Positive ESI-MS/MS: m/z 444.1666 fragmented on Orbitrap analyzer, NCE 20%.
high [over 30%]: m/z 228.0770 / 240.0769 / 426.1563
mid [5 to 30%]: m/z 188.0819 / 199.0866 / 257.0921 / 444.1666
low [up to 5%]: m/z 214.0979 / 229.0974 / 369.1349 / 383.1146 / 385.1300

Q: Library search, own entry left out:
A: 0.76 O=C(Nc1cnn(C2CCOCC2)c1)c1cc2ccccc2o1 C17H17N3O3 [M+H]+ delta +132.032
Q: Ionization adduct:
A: [M+H]+
Q: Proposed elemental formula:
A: C24H21N5O4
Q: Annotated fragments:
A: 426.1563 C24H20N5O3+; 257.0921 C14H13N2O3+; 240.0769 C13H10N3O2+; 228.0770 C12H10N3O2+; 199.0866 C12H11N2O+
Q: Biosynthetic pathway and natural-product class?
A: Alkaloids > Anthranilic acid alkaloids
Q: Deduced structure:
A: CC1NC2N(C1=O)c1ccccc1C21CC2C(=O)N(C)C(O1)c1nc3ccccc3c(=O)n12
Q: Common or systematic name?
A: Cottoquinazoline F
Q: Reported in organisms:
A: Aspergillus fischeri
